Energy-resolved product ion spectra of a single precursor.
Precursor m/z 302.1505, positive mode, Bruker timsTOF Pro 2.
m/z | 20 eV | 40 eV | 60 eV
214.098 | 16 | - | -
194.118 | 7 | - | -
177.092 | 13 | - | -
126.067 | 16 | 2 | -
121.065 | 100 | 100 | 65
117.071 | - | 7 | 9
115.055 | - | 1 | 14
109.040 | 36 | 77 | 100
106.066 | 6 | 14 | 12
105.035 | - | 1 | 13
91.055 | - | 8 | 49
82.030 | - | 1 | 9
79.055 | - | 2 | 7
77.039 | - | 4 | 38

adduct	[M+H]+
formula	C16H19N3O3
smiles	COC(=O)C(C)C(NC(=O)c1cn[nH]c1C)c1ccccc1
